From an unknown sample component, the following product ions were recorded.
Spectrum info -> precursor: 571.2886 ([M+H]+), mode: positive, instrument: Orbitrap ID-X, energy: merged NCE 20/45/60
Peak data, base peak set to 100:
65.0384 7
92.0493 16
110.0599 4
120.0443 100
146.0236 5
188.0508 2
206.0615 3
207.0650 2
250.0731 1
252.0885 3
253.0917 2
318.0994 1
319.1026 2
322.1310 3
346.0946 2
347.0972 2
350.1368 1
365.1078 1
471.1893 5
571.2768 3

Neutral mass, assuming [M+H]+: 571.2886 - 1.0073 = 570.2813 Da.
Even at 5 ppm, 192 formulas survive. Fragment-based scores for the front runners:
C25H39FN6O8 0.0 ppm, 94%
C29H34N10O3 -0.4 ppm, 95%
C29H42N6O2S2 +0.5 ppm, 97%
C31H37F3N4O3 -0.8 ppm, 96%
Rather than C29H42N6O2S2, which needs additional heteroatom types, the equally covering C29H34N10O3 is selected (-0.4 ppm, RDBE 18).
Assign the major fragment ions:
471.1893 C24H23N8O3+, loss of C5H12N2
146.0236 C8H4NO2+, loss of C21H31N9O
120.0443 C7H6NO+, loss of C22H29N9O2
110.0599 C6H8NO+, loss of C23H27N9O2
92.0493 C6H6N+, loss of C23H29N9O3
65.0384 C5H5+, loss of C24H30N10O3
Here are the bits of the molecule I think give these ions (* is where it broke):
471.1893 *C(=O)c1ccc(NC(=O)Nc2ccc(-c3nc(N4CCOCC4)c4nnn(CC)c4n3)cc2)cc1
146.0236 *C(=O)Nc1ccc(C(*)=O)cc1
The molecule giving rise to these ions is CCn1nnc2c(N3CCOCC3)nc(-c3ccc(NC(=O)Nc4ccc(C(=O)N5CCN(C)CC5)cc4)cc3)nc21 (C29H34N10O3).
